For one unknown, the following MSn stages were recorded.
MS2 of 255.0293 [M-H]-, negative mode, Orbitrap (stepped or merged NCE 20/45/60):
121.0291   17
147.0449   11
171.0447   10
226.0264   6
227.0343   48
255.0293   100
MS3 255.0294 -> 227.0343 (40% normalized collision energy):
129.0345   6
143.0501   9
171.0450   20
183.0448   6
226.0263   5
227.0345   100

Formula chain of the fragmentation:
C14H7O5- -(CO)-> C13H7O4-
Formula	C14H8O5
Class	Anthracenes / Anthraquinones
Np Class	Polyketides / Polycyclic aromatic polyketides / Anthraquinones and anthrones
Name	Purpurin
Smiles	O=C1c2ccccc2C(=O)c2c(O)c(O)cc(O)c21
Reported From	Rubia tinctorum, Cinchona calisaya, Rubia wallichiana, Rubia cordifolia, among others
